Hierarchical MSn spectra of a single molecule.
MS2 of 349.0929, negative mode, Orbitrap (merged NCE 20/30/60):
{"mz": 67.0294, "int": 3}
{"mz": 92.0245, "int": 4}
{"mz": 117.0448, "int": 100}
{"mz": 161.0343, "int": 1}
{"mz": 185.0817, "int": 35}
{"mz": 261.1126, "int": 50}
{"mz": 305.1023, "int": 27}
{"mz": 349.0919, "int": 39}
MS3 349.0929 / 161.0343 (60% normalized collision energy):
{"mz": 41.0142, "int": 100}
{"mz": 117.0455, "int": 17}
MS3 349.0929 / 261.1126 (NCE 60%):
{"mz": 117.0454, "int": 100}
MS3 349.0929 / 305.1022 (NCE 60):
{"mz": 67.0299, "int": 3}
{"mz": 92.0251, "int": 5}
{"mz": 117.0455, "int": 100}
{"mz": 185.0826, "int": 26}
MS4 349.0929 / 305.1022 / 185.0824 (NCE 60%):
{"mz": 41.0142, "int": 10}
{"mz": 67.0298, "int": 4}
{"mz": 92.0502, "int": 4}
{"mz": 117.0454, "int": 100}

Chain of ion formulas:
C18H13N4O4-, minus C2O4 gives C16H13N4-
C18H13N4O4-, minus CO2 gives C17H13N4O2-, minus C7H4O2 gives C10H9N4-
Question: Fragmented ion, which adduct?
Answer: [M-H]-
Question: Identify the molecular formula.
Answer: C18H14N4O4
Question: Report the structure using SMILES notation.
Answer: O=C(O)c1cccc(Nc2ccnc(Nc3cccc(C(=O)O)c3)n2)c1
